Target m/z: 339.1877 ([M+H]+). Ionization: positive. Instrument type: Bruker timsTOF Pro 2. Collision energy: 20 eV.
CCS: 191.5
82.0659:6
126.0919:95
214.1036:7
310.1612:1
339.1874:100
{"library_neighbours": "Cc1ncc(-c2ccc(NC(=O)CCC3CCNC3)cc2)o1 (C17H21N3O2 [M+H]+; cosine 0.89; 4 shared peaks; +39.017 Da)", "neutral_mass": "338.1794", "formula": "C21H23FN2O", "smiles": "O=C(CCC1CCNC1)N1CCc2cc(-c3cccc(F)c3)ccc21"}
